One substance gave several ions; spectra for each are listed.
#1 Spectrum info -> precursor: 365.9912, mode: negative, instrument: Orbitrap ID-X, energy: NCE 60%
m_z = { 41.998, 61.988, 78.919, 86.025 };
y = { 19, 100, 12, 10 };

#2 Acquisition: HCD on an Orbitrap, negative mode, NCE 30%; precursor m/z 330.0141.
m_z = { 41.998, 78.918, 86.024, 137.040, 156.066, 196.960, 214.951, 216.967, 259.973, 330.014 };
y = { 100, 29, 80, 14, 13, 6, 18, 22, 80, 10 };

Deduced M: 331.0218 from 365.9912 as [M+Cl]-, 331.0214 from 330.0141 as [M-H]-.
{"formula": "C13H15BrFNO3", "fragments": "from the [M-H]- precursor, 259.973 C9H8BrFNO2-; 216.967 C8H7BrFO-; 86.024 C3H4NO2-; 78.918 Br-; 41.998 CNO-", "smiles": "CC(O)(C(=O)NC1CC(O)C1)c1ccc(F)c(Br)c1"}
